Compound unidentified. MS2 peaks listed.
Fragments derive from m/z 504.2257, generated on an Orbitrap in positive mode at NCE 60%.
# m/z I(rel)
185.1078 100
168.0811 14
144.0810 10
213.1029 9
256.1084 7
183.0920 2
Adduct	[M+H]+
Neutral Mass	503.2169
Formula	C27H29N5O5
Np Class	Alkaloids / Anthranilic acid alkaloids
Name	Scequinadoline I
Smiles	CC(C)C1(O)NC(=O)C(CC2(O)c3ccccc3N3C(=O)C(C)(C)NC32)n2c1nc1ccccc1c2=O
Reported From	Pseudallescheria boydii
